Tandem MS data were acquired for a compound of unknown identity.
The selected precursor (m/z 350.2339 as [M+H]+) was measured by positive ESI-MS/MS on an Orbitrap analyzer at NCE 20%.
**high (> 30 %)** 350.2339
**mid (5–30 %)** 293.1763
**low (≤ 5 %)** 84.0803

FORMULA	C21H27N5
SMILES	Cc1c(C)n(CCc2ccccc2)c2ncnc(N3CCN(C)CC3)c12
